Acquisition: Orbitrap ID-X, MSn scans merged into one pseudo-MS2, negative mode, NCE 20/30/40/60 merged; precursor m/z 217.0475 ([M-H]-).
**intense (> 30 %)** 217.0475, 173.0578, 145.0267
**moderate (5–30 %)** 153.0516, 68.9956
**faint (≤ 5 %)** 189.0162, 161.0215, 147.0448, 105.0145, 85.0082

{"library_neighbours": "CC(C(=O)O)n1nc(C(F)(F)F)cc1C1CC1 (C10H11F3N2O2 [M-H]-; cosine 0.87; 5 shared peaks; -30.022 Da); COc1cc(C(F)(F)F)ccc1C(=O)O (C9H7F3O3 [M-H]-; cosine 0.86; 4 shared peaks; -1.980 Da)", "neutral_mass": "218.0555", "candidate_formulas": "C5H10ClF3N4 (+0.8 ppm), C8H6N6O2 (-2.0 ppm), C10H9F3O2 (-3.2 ppm), C7H10N2O6 (+4.1 ppm); 6 CHNOPSFCl formulas within 5 ppm", "formula": "C10H9F3O2", "precursor_ion": "C10H8F3O2-", "groups": "carboxylic acid, benzene ring, trifluoromethyl", "smiles": "O=C(O)CCc1cccc(C(F)(F)F)c1"}
